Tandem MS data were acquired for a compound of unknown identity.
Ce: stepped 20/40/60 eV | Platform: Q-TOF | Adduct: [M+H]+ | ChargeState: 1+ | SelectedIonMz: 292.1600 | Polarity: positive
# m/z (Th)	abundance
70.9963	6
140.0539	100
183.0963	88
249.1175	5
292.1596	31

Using [M+H]+, the arithmetic 292.1600 - 1.0073 gives 291.1527 Da for M.
16 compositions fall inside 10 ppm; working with C14H21N5S (+3.3 ppm; RDBE 7).
Fragment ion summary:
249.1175 C12H17N4S+, loss of C2H5N
183.0963 C9H15N2S+, loss of C5H7N3
140.0539 C7H10NS+, loss of C7H12N4
Candidate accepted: CC(C)c1nc(CN(C)Cc2nnc3n2CCC3)cs1, C14H21N5S.
